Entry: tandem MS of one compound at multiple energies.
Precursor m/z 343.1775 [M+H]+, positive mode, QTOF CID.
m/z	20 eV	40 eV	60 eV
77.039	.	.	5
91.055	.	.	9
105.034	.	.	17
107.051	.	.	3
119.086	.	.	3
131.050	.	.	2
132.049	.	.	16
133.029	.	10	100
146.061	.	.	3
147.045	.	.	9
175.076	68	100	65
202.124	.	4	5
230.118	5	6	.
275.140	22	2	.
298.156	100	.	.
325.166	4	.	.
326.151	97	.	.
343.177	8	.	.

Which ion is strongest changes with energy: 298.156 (C17H20N3O2+) at the low end, 133.029 (C8H5O2+) at the high end.
Question: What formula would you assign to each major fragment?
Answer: 326.151 C18H20N3O3+; 298.156 C17H20N3O2+; 275.140 C15H19N2O3+; 175.076 C11H11O2+; 133.029 C8H5O2+; 105.034 C7H5O+
Question: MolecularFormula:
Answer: C18H22N4O3
Question: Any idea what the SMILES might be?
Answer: CC(Cn1cccn1)(NC(=O)c1cccc2c1OCC2(C)C)C(N)=O
Question: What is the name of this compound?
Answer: 2-[(3,3-dimethyl-2,3-dihydro-1-benzofuran-7-yl)formamido]-2-methyl-3-(1H-pyrazol-1-yl)propanamide
